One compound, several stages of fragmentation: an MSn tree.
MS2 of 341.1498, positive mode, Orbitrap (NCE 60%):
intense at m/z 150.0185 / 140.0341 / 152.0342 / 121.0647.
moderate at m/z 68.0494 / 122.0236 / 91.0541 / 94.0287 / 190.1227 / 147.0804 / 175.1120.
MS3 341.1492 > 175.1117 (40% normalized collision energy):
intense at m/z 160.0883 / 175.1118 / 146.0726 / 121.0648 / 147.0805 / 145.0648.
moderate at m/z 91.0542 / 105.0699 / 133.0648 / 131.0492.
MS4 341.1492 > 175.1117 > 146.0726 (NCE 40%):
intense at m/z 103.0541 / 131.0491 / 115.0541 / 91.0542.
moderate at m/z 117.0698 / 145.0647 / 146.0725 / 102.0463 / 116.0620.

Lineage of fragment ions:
C19H21N2O4+ -(C7H6N2O3)-> C12H15O+ -(C2H5)-> C10H10O+
- Adduct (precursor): [M+H]+
- Which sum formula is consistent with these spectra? C19H20N2O4
- Tentative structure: COc1cccc(CC2CCCN2C(=O)c2cncc(C(=O)O)c2)c1
